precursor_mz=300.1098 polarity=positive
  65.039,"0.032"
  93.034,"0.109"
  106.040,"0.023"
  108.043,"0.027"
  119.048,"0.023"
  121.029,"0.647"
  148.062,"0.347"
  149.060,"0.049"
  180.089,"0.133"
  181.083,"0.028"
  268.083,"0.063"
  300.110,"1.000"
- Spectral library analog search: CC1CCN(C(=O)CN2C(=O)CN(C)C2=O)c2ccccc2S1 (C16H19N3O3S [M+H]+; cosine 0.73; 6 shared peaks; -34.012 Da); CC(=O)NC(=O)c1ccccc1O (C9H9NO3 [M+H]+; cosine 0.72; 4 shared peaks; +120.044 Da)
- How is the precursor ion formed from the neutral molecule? [M+H]+
- Molecular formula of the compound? C14H13N5O3
- Fragment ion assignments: 180.089 C7H10N5O+; 148.062 C6H6N5+; 93.034 C6H5O+
- Proposed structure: COCc1ncc(-c2noc(-c3ccccc3O)n2)c(N)n1
- Instrument: Bruker timsTOF Pro 2
- Energy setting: stepped 20/40/60 eV
- Collision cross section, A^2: 167.1
